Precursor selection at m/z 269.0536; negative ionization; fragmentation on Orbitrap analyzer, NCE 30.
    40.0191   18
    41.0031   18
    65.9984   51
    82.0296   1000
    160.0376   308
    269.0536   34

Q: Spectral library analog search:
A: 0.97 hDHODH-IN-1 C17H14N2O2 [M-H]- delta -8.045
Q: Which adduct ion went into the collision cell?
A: [M-H]-
Q: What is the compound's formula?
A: C12H9F3N2O2
Q: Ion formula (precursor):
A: C12H8F3N2O2-
Q: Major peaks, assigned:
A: 160.0376 C7H5F3N-, 82.0296 C4H4NO-, 65.9984 C3NO-
Q: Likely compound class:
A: Benzene and substituted derivatives / Anilides
Q: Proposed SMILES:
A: Cc1oncc1C(=O)Nc1ccc(C(F)(F)F)cc1
Q: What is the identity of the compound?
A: leflunomide
